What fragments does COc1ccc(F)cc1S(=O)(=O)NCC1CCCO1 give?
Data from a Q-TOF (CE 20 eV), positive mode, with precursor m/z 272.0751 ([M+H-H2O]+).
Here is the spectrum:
189.002 100 C7H6FO3S+
272.076 95 C12H15FNO3S+
98.060 21 C5H8NO+
141.036 17
97.045 13 C6H6F+
83.072 10 C5H9N+
218.989 10
190.997 8
125.040 4 C7H6FO+
95.031 4 C6H4F+
110.015 2
